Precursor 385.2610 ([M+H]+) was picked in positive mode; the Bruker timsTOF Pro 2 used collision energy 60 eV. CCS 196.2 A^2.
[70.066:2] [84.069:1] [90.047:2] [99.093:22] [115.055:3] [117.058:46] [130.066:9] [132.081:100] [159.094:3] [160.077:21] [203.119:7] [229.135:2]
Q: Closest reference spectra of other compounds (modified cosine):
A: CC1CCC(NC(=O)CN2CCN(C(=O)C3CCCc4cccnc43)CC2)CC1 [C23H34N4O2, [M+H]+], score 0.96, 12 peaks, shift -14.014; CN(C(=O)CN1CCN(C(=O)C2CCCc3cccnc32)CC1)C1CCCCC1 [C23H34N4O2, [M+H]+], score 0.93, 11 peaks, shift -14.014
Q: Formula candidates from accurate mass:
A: C20H37N2O3P (-1.2 ppm), C22H32N4O2 (+3.1 ppm), C17H33ClN8 (+5.3 ppm), C12H36N10S2 (-7.4 ppm); 36 CHNOPSFCl formulas within 10 ppm
Q: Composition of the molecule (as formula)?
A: C22H32N4O2
Q: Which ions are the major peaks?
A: 160.077 C10H10NO+, 132.081 C9H10N+, 130.066 C9H8N+, 117.058 C8H7N+, 99.093 C5H11N2+
Q: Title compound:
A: N-cyclohexyl-2-[4-(5,6,7,8-tetrahydroquinoline-8-carbonyl)piperazin-1-yl]acetamide
Q: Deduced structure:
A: O=C(CN1CCN(C(=O)C2CCCc3cccnc32)CC1)NC1CCCCC1
